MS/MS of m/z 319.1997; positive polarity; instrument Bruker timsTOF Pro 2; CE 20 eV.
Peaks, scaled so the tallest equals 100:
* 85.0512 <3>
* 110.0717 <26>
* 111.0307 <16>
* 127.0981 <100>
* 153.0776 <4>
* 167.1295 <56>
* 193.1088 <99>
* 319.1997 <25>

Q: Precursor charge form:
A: [M+H]+
Q: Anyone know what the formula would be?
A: C14H22N8O
Q: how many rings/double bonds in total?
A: 8
Q: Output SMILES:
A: O=C(NCCCc1nc[nH]n1)Nc1ncn(C2CCCCC2)n1
